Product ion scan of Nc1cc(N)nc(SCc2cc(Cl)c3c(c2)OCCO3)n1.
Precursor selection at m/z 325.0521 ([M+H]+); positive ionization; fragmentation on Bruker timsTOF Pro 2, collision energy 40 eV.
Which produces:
{91.054, 95} {119.049, 22} {127.032, 27} {138.995, 23} {155.027, 136} {157.006, 132} {165.011, 60} {183.022, 1000}
